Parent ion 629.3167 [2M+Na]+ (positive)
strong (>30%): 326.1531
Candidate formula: C18H22FNO2. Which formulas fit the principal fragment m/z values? 326.1531 C18H22FNNaO2+. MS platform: Bruker timsTOF Pro 2. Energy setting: 20 eV. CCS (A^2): 252.0.
